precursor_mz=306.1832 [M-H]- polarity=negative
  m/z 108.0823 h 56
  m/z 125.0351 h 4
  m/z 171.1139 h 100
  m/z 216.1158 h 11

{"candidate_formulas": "C16H25N3O3 (+2.9 ppm), C11H26ClN7O (+5.7 ppm), C16H28ClF2N (+8.6 ppm); 14 CHNOPSFCl formulas within 10 ppm", "formula": "C16H25N3O3", "precursor_ion": "C16H24N3O3-", "smiles": "C1CCC(COC)(C(=O)NC)N1C(=O)c1cc[nH]c1CCC", "instrument": "Bruker timsTOF Pro 2", "collision_energy": "40 eV", "ccs": "174.4"}
